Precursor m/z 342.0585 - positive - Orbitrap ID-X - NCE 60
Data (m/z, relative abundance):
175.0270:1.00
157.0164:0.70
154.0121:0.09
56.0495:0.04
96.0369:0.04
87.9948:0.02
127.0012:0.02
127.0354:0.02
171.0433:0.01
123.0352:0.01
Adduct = [M+H]+
Formula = C13H13ClFN5OS
Fragments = 157.0164 C6H6ClN2O+; 154.0121 C7H5FNS+; 96.0369 C6H5F+
Smiles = Cc1c(Cl)c(C(=O)NNC(=S)Nc2ccc(F)cc2)nn1C
Name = 2-[(4-chloro-1,5-dimethyl-1H-pyrazol-3-yl)carbonyl]-N-(4-fluorophenyl)hydrazinecarbothioamide
